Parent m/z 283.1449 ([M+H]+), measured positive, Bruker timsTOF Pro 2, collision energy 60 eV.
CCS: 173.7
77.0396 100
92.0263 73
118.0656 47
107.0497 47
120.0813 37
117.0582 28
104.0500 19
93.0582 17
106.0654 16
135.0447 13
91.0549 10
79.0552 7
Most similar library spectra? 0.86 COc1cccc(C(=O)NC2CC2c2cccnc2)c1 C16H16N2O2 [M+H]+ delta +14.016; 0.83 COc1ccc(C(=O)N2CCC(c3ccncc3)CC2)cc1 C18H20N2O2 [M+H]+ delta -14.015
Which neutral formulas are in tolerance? C17H18N2O2 (+2.8 ppm), C16H23ClO2 (-3.7 ppm), C14H22ClF3 (+5.0 ppm), C9H22N4O4S (+5.1 ppm); 22 CHNOPSFCl formulas within 10 ppm
Elemental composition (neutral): C17H18N2O2
What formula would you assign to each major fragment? 120.0813 C8H10N+; 118.0656 C8H8N+; 117.0582 C8H7N+; 107.0497 C7H7O+; 104.0500 C7H6N+; 93.0582 C6H7N+; 92.0263 C6H4O+; 77.0396 C6H5+
Which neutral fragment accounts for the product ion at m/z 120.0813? C9H9NO2
Can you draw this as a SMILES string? COc1cccc(C(=O)N2CCC(c3ccncc3)C2)c1
